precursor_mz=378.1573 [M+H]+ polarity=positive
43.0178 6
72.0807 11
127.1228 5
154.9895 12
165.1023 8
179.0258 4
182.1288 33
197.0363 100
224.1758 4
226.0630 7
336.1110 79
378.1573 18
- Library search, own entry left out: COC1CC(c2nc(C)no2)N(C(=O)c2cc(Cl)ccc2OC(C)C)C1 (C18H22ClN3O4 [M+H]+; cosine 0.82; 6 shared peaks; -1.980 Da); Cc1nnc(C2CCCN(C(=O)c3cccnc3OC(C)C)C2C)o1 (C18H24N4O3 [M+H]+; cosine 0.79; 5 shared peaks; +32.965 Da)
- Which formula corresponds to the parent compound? C19H24ClN3O3
- Groups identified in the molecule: amide, benzene ring, aryl chloride
- Give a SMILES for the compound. CC(C)Oc1ccc(Cl)cc1C(=O)NC(c1nc(C2CC2)no1)C(C)C
- Instrument: Orbitrap ID-X
- Collision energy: 15% (normalized)
